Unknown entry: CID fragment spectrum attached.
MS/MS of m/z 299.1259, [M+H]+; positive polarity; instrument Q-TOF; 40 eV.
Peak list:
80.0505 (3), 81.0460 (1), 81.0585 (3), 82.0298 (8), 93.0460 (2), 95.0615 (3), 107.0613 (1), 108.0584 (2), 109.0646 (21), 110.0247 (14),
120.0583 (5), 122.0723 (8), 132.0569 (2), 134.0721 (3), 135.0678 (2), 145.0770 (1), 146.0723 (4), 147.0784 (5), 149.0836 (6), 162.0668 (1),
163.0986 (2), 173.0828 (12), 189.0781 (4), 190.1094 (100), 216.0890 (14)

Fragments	216.0890 C10H10N5O+, 190.1094 C9H12N5+, 110.0247 C5H4NO2+
Formula	C14H14N6O2
Groups	amide; pyrazole
Name	N-[3-methyl-1-(6-methylpyridazin-3-yl)-1H-pyrazol-5-yl]-2-(1,2-oxazol-3-yl)acetamide
Smiles	C(=O)(Cc1ccon1)Nc1cc(C)nn1-c1ccc(C)nn1
